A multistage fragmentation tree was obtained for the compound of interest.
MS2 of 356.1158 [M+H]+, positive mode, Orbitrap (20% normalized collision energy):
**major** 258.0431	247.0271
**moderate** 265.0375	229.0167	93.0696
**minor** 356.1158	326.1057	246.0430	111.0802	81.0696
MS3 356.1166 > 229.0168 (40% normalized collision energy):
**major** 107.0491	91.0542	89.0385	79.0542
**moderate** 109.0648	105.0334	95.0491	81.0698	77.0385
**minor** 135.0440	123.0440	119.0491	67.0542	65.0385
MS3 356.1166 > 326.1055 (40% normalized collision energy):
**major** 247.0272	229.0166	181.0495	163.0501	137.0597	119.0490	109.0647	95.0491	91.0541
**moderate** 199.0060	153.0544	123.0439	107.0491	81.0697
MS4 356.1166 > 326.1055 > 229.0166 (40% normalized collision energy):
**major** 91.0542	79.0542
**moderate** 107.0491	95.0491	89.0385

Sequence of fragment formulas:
C16H22NO6S+ -(C7H13NO)-> C9H9O5S+
C16H22NO6S+ -(CH2O)-> C15H20NO5S+ -(C6H11N)-> C9H9O5S+
Determine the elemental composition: C16H21NO6S. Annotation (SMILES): COc1ccc(CC(=O)O)cc1S(=O)(=O)N1CCC2(CCO2)CC1.
